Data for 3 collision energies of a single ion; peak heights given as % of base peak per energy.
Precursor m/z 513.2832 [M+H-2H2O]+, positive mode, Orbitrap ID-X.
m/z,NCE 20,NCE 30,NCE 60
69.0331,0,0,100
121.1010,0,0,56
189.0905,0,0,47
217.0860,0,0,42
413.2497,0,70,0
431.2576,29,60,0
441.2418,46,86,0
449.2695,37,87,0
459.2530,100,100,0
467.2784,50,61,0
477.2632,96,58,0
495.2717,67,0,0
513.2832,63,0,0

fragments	477.2632 C30H37O5+; 467.2784 C29H39O5+; 449.2695 C29H37O4+; 217.0860 C13H13O3+; 189.0905 C12H13O2+; 121.1010 C9H13+; 69.0331 C4H5O+
formula	C30H44O9
class	Prenol lipids
np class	Terpenoids; Triterpenoids
name	20-Hydroxylganoderic acid G
smiles	CC(CC(=O)CC(C)(O)C1CC(=O)C2(C)C3=C(C(=O)C(O)C12C)C1(C)CCC(O)C(C)(C)C1CC3O)C(=O)O
main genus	Ganoderma
